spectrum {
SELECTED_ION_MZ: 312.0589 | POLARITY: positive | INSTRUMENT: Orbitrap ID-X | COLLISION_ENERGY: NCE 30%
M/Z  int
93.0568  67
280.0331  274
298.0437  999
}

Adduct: [M+H]+
Formula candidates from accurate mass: C13H8F3N3O3 (-0.5 ppm), C8H14FN5O3S2 (-1.9 ppm), C14H12F2NO3P (-2.1 ppm), C7H14Cl2F3N5O (-3.6 ppm), C8H17ClF2NO5P (+4.9 ppm); 35 CHNOPSFCl formulas within 5 ppm
Which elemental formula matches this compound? C13H8F3N3O3
Identify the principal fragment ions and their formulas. 298.0437 C12H7F3N3O3+, 280.0331 C12H5F3N3O2+
Substructure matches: ester; methoxy; furan; pyrazole; pyrimidine; trifluoromethyl
SMILES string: COC(=O)c1cnn2c(C(F)(F)F)cc(-c3ccco3)nc12
